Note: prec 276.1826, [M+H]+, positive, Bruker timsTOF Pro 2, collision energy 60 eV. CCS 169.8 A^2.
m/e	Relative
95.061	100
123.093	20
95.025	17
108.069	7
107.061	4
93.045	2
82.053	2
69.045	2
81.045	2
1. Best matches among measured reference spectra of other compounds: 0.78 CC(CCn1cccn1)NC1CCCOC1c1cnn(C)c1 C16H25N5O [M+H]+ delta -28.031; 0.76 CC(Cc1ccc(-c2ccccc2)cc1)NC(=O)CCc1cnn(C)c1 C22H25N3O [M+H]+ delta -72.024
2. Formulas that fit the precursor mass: C11H22FN5O2 (-1.6 ppm), C14H21N5O (+2.6 ppm), C13H25NO5 (+7.5 ppm), C11H25N5OS (-9.7 ppm); 8 CHNOPSFCl formulas within 10 ppm
3. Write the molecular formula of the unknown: C14H21N5O
4. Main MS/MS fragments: 123.093 C7H11N2+, 108.069 C6H8N2+, 107.061 C6H7N2+, 95.061 C5H7N2+, 95.025 C4H3N2O+
5. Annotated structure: CCn1ccnc1C(C)NC(=O)c1ccn(C(C)C)n1
